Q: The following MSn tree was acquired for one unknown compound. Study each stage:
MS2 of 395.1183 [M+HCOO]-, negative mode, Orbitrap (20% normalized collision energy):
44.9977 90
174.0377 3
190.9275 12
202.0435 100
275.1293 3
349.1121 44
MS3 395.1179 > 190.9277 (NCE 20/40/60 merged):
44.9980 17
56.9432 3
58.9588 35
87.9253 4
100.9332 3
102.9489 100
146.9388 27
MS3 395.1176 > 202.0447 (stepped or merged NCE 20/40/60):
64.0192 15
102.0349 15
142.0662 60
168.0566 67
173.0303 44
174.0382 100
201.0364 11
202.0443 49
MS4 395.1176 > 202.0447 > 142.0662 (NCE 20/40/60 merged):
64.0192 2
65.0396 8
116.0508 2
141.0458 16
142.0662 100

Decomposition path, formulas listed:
C20H19N4O3S- -(C10H11NO3)-> C10H8N3S- -(N2S)-> C10H8N-
formula: C19H18N4OS
smiles: Cc1ccc(CNC(=O)CSc2ccc(-c3ccncc3)nn2)cc1
